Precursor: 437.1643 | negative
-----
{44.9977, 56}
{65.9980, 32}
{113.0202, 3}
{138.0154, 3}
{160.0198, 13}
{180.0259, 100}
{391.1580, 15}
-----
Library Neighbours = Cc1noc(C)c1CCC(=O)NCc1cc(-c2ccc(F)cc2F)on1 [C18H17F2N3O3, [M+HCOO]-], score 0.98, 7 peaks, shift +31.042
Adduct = [M+HCOO]-
Formula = C19H22F2N4O3
Smiles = CC(C)C(=O)N1CCN(C(=O)NCc2cc(-c3ccc(F)cc3F)on2)CC1
Instrument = Orbitrap ID-X
Collision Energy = merged NCE 15/20/60
